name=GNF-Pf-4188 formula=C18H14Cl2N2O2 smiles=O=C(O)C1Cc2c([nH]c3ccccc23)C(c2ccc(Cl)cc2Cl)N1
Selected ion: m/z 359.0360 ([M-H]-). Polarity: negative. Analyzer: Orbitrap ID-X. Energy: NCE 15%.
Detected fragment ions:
over 30%	279.0682 [C17H12ClN2-]	315.0447 [C17H13Cl2N2-]	359.0339 [C18H13Cl2N2O2-]
5 to 30%	72.0089 [C2H2NO2-]	116.0504 [C8H6N-]	169.0768 [C11H9N2-]	286.0185 [C16H10Cl2N-]
